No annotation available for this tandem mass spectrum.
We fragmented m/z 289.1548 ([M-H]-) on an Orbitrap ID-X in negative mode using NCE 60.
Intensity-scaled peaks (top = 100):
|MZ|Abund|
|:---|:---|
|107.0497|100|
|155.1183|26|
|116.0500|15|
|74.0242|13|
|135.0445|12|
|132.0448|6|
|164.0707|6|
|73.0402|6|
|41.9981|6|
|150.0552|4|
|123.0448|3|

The [M-H]- assignment implies a neutral mass of 289.1548 + 1.0073 = 290.1621 Da.
Filtering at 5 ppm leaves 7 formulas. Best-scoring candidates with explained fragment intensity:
C10H23N6O2P +0.2 ppm, 89%
C9H19FN8O2 +2.0 ppm, 89%
C16H22N2O3 -3.3 ppm, 100%
Going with C16H22N2O3 here - most fragments fit it, -3.3 ppm off, RDBE 7.
Working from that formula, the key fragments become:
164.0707 C9H10NO2-, loss of C7H11NO
155.1183 C8H15N2O-, loss of C8H6O2
150.0552 C8H8NO2-, loss of C8H13NO
135.0445 C8H7O2-, loss of C8H14N2O
132.0448 C8H6NO-, loss of C8H15NO2
116.0500 C8H6N-, loss of C8H15NO3
107.0497 C7H7O-, loss of C9H14N2O2
73.0402 C2H5N2O-, loss of C14H16O2
41.9981 CNO-, loss of C15H21NO2; cyanate
Here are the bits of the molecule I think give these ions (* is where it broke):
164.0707 *CNC(=O)c1cc(C)ccc1O
155.1183 *NCC(=O)NC1CCCCC1
150.0552 *NC(=O)c1cc(C)ccc1O
135.0445 *C(=O)c1cc(C)ccc1O
Formula C16H22N2O3 - structure Cc1ccc(O)c(C(=O)NCC(=O)NC2CCCCC2)c1.
